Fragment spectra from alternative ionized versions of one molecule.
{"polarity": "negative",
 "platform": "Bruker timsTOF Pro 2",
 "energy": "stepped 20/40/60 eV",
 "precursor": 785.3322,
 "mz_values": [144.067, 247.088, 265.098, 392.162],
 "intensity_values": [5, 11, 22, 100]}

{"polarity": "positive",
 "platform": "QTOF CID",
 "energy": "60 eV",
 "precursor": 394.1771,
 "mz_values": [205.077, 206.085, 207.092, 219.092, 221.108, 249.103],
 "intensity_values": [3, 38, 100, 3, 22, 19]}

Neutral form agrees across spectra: 393.1697 from 785.3322 as [2M-H]-, 393.1698 from 394.1771 as [M+H]+.
Identify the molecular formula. C22H23N3O4
Key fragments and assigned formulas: from the [2M-H]- precursor, 392.162 C22H22N3O4-, 247.088 C16H11N2O-, 144.067 C6H10NO3-
Give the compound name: 2-{4-[3-(1-phenyl-1H-1,3-benzodiazol-2-yl)propanoyl]morpholin-2-yl}acetic acid
Canonical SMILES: O=C(O)CC1CN(C(=O)CCc2nc3ccccc3n2-c2ccccc2)CCO1
